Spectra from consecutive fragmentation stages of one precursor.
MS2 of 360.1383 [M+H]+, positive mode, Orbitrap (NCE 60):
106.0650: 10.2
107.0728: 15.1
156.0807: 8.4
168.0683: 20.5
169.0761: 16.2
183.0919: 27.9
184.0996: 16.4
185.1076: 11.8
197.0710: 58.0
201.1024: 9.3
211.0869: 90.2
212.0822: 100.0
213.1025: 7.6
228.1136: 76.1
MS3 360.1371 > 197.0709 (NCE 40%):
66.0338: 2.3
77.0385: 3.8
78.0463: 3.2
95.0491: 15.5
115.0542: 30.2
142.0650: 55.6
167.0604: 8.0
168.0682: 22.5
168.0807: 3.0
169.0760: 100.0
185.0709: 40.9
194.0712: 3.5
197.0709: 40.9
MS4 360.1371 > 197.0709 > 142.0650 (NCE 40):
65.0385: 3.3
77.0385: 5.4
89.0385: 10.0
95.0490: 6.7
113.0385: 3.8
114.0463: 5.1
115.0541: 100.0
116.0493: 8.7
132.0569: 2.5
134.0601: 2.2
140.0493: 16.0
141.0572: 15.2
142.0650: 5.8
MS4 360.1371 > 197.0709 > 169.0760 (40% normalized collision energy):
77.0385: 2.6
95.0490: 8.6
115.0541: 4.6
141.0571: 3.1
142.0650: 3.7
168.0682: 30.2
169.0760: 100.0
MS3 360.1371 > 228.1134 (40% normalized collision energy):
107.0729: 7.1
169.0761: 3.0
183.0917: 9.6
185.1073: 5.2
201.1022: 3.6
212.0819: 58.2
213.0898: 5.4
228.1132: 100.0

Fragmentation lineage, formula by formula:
C18H22N3O3S+ -(C6H13NO2S)-> C12H9N2O+ -(C2HNO)-> C10H8N+
C18H22N3O3S+ -(C6H13NO2S)-> C12H9N2O+ -(CO)-> C11H9N2+
C18H22N3O3S+ -(C5H8O2S)-> C13H14N3O+
Anyone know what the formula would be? C18H21N3O3S. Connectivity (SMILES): CN(c1ccccc1)c1ccc(C(=O)NC2CCS(=O)(=O)CC2)cn1.
